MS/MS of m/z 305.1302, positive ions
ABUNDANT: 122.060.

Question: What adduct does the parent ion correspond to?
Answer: [M+H]+
Question: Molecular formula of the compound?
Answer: C16H17FN2O3
Question: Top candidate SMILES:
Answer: COC(=O)C(NC(=O)c1[nH]c(C)cc1C)c1ccccc1F
Question: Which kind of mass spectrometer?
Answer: Bruker timsTOF Pro 2
Question: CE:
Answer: 20 eV
Question: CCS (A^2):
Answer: 165.7
